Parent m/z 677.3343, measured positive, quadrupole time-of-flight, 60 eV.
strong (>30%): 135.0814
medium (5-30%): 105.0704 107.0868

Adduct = [2M+H]+
Formula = C20H22N2O3
Smiles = COc1ccc(C)cc1CN(C)C(=O)CC1C(=O)Nc2ccccc21
